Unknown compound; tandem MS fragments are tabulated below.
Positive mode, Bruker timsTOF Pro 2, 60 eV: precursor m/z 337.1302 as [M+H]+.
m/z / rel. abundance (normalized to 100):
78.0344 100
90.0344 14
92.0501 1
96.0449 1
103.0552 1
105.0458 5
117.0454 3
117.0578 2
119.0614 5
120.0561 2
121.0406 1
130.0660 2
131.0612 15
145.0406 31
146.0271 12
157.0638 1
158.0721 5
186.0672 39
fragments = 186.0672 C10H8N3O+, 158.0721 C9H8N3+, 90.0344 C6H4N+, 78.0344 C5H4N+
formula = C18H16N4O3
smiles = c1nn(-c2ccccn2)c(C)c1C(=O)Nc1ccccc1C(=O)OC
